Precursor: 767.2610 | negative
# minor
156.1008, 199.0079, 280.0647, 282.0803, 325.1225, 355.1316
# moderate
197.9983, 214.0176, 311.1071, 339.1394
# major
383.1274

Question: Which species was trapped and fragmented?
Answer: [2M-H]-
Question: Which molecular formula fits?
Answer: C17H24N2O6S
Question: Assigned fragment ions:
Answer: 325.1225 C15H21N2O4S-; 311.1071 C14H19N2O4S-; 282.0803 C13H16NO4S-; 214.0176 C8H8NO4S-
Question: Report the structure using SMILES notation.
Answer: CCN(CC(=O)O)C1CCN(S(=O)(=O)c2cccc3c2OCCO3)CC1
Question: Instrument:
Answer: Bruker timsTOF Pro 2
Question: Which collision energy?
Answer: 60 eV
Question: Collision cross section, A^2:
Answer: 258.0
